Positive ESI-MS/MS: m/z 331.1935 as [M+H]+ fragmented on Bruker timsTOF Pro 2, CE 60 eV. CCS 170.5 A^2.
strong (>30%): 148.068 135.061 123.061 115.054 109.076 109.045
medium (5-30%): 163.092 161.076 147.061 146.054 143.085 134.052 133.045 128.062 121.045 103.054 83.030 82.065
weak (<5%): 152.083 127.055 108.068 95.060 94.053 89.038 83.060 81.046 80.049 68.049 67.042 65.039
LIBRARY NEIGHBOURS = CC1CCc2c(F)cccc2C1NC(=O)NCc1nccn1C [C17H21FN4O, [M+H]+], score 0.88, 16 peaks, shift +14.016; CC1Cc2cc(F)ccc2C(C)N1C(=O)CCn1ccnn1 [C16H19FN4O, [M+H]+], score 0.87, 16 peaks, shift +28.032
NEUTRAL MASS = 330.1856
CANDIDATE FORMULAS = C20H27ClN2 (-0.2 ppm), C18H23FN4O (+1.9 ppm), C13H23F5N4 (+5.9 ppm); 30 CHNOPSFCl formulas within 10 ppm
FORMULA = C18H23FN4O
PRECURSOR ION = C18H24FN4O+
FRAGMENTS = 163.092 C11H12F+, 148.068 C10H9F+, 135.061 C9H8F+, 133.045 C9H6F+, 123.061 C8H8F+, 115.054 C9H7+, 109.076 C6H9N2+, 109.045 C7H6F+
GROUPS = urea, benzene ring, pyrazole, aryl fluoride
SMILES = C1Cc2c(F)cccc2C(NC(=O)NCCc2cnn(C)c2)C1C
